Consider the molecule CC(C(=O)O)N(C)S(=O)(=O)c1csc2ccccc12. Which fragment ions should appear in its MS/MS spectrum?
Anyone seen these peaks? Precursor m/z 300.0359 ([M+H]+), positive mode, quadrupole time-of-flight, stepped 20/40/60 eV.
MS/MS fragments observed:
89.040[30]
121.011[38]
133.011[73] [C8H5S+]
135.028[3] [C8H7S+]
149.005[60]
196.973[100] [C8H5O2S2+]
254.031[76] [C11H12NO2S2+]
Collision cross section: 157.9
